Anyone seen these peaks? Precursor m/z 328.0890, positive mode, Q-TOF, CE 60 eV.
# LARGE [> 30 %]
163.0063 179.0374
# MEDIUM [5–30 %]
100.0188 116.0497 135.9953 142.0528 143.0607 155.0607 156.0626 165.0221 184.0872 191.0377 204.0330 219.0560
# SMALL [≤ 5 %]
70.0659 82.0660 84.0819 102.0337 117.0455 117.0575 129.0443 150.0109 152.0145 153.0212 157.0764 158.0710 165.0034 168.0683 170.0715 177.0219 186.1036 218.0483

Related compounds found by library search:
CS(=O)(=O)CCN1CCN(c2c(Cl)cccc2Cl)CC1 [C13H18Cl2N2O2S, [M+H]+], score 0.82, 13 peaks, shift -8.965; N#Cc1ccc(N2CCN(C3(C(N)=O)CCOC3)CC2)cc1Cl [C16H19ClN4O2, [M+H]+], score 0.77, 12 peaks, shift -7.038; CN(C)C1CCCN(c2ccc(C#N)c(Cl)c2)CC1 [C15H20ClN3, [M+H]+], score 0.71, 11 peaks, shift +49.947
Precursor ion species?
[M+H]+
Top-ranked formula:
C14H18ClN3O2S
Annotate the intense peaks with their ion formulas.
191.0377 C10H8ClN2+; 179.0374 C9H8ClN2+; 163.0063 C8H4ClN2+; 143.0607 C9H7N2+; 135.9953 C7H3ClN+
What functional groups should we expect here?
sulfone, tertiary amine, aniline nitrogen, nitrile, benzene ring, piperazine, aryl chloride
Annotated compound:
3-chloro-4-[4-(2-methanesulfonylethyl)piperazin-1-yl]benzonitrile
Top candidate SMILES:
CS(=O)(=O)CCN1CCN(c2ccc(C#N)cc2Cl)CC1
